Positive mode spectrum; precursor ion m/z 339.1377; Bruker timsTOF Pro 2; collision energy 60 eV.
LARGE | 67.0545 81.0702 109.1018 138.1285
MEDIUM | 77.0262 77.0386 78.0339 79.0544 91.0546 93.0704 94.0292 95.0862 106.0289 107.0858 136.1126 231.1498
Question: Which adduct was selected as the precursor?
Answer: [M+H]+
Question: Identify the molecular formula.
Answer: C16H22N2O4S
Question: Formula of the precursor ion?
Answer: C16H23N2O4S+
Question: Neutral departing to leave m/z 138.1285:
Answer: C7H7NO4S
Question: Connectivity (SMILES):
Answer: COC(=O)c1ccc(S(=O)(=O)N2CCC3(CCCCC3)C2)cn1
